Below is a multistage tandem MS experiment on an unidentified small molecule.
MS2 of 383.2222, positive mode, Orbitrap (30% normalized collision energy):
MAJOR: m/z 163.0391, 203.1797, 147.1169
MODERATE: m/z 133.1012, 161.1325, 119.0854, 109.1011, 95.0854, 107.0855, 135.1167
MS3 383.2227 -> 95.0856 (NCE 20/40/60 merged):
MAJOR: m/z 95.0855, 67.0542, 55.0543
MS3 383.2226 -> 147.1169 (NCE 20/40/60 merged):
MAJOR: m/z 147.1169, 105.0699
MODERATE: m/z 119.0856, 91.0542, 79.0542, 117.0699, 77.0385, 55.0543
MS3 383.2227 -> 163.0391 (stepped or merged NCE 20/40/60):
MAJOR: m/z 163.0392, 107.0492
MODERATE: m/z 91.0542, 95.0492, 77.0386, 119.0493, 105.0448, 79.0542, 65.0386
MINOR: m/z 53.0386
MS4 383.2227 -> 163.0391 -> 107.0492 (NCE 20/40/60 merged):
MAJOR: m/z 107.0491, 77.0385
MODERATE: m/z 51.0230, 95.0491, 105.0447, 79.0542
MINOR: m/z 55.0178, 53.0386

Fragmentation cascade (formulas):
C24H31O4+ -(C17H20O4)-> C7H11+
C24H31O4+ -(C13H16O4)-> C11H15+
C24H31O4+ -(C15H24O)-> C9H7O3+ -(C2O2)-> C7H7O+
Adduct: [M+H]+
Formula: C24H30O4
Class: Phenylpropanoids and polyketides > Coumarins and derivatives
Smiles: C=C1CCC2C(C)(C)C(O)CCC2(C)C1COc1ccc2ccc(=O)oc2c1
Name: Gummosin
